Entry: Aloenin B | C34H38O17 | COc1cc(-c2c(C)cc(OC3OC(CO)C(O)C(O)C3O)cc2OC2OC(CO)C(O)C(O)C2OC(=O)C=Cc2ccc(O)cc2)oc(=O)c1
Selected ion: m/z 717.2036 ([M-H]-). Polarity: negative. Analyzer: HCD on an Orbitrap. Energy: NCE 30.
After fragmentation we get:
145.0291 | 12,
163.0397 | 15,
247.0611 | 100,
307.0827 | 28,
321.0408 | 22,
339.0513 | 6,
409.1165 | 10
